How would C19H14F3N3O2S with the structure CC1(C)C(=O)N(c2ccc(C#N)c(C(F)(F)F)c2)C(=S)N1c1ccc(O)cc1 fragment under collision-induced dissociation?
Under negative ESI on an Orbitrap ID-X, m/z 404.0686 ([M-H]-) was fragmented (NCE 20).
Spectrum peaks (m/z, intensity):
41.9979,2.9 CNO-;
57.9750,5.3;
118.0293,6.6;
192.0487,23.7 C10H10NOS-;
210.0285,57.1;
334.0287,14.6;
404.0719,100.0
